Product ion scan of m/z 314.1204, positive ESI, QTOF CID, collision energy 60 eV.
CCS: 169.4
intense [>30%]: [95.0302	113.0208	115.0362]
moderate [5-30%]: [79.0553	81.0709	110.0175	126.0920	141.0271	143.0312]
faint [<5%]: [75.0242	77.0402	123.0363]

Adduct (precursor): [M+H]+. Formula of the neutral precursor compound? C15H17F2NO4. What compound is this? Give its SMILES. O=C(COc1ccc(F)cc1F)NC1CCC(C(=O)O)CC1.
